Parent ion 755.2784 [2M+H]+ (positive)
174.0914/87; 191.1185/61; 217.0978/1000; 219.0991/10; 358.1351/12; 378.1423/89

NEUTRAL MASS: 377.1351
FORMULA: C19H18F3N3O2
PRECURSOR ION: C38H37F6N6O4+
GROUPS: amide, urea, benzene ring, trifluoromethyl
SMILES: N1(C(=O)Nc2ccc(C(F)(F)F)cc2)CCc2c(cccc2NC(C)=O)C1
INSTRUMENT: Bruker timsTOF Pro 2
COLLISION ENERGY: 40 eV
CCS: 257.1
